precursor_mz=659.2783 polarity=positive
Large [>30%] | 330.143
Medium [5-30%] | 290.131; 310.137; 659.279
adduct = [2M+H]+
neutral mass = 329.1351
formula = C15H18F3N3O2
precursor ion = C30H37F6N6O4+
instrument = Bruker timsTOF Pro 2
collision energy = 20 eV
ccs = 239.5
